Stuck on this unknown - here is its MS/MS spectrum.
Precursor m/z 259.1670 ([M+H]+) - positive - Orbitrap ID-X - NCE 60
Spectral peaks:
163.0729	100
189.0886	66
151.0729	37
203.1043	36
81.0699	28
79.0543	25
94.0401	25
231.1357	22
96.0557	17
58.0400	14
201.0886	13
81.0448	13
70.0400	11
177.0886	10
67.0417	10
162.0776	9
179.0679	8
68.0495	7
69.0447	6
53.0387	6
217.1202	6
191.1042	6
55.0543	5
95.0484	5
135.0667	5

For [M+H]+ the neutral molecule weighs 259.1670 - 1.0073 = 258.1597.
How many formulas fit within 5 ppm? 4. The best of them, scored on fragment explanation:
C15H21F3 +0.7 ppm, 74%
C13H18N6 +1.7 ppm, 97%
C10H19FN6O -2.8 ppm, 34%
C12H22F4O -3.7 ppm, 0%
m/z 94.0401 unexplained by C15H21F3; explained by C13H18N6 as C4H4N3+.
Best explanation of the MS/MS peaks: C13H18N6 (+1.7 ppm, RDBE 8).
Fragment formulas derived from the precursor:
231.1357 C11H15N6+, loss of ethylene (C2H4)
203.1043 C9H11N6+, loss of C4H8
189.0886 C8H9N6+, loss of C5H10
163.0729 C6H7N6+, loss of C7H12
94.0401 C4H4N3+, loss of C9H15N3
81.0699 C6H9+, loss of C7H10N6
79.0543 C6H7+, loss of C7H12N6
Identified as CCn1c(-c2ccn[nH]2)nnc1N1CC2CCC2C1 (molecular formula C13H18N6).
